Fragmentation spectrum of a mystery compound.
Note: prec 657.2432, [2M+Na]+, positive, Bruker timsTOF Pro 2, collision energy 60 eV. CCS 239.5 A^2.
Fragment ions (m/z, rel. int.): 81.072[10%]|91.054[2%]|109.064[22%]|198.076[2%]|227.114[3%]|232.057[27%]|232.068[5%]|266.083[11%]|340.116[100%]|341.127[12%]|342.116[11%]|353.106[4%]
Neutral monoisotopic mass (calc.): 317.1263. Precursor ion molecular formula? C34H38N2NaO10+. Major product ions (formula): 340.116 C17H19NNaO5+, 232.057 C10H11NNaO4+, 109.064 C7H9O+, 81.072 C6H9+. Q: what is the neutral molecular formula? C17H19NO5. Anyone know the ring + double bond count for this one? 9. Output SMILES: COc1cc(C(=O)NC(C)c2ccc(C)o2)cc2c1OCCO2. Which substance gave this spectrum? 8-methoxy-N-[1-(5-methylfuran-2-yl)ethyl]-2,3-dihydro-1,4-benzodioxine-6-carboxamide.
